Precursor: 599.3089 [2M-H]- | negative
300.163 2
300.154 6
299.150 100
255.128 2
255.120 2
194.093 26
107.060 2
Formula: C16H20N4O2
Groups: amide, pyridine, pyrazole
Smiles: CC1Cc2c(C(=O)NCCc3cccnc3)n[nH]c2C(C)O1
Instrument: Bruker timsTOF Pro 2
Collision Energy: 40 eV
Ccs: 245.6
